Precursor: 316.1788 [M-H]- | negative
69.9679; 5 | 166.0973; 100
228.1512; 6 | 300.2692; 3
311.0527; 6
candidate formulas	C11H26F3N5S (-0.1 ppm), C16H23N5O2 (+2.8 ppm), C16H31NOS2 (+4.3 ppm), C13H27N5O2S (-7.8 ppm); 16 CHNOPSFCl formulas within 10 ppm
formula	C16H23N5O2
rdbe	8
smiles	CN(C)C(=O)c1ccc(CNc2nnc(CC3CCCC3)o2)[nH]1
instrument	Bruker timsTOF Pro 2
collision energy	20 eV
ccs	206.2
